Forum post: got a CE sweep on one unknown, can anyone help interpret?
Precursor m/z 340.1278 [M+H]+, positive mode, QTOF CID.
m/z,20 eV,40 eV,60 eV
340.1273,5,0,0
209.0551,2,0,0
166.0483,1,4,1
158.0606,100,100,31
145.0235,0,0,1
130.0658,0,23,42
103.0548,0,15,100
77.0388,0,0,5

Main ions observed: 158.0606 C10H8NO+, 130.0658 C6H9FNO+
MolecularFormula: C16H16F3N3O2
Identify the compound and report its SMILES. Cc1ccc2cc(C(=O)N3CC(C(N)=O)C(C(F)(F)F)C3)[nH]c2c1
